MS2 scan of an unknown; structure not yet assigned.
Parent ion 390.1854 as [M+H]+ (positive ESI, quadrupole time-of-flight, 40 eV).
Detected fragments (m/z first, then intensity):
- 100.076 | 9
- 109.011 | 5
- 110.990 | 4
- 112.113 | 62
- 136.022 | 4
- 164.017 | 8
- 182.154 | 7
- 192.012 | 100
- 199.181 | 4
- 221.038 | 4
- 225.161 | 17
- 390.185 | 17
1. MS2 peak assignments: 225.161 C12H21N2O2+; 221.038 C10H9N2O2S+; 199.181 C11H23N2O+; 192.012 C9H6NO2S+; 182.154 C11H20NO+; 164.017 C8H6NOS+; 112.113 C7H14N+; 100.076 C5H10NO+
2. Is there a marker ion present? 100.076 = methylene-morpholinium
3. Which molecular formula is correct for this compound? C20H27N3O3S
4. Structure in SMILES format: O=C(Cc1coc(-c2cccs2)n1)N1CCC(CCN2CCOCC2)CC1
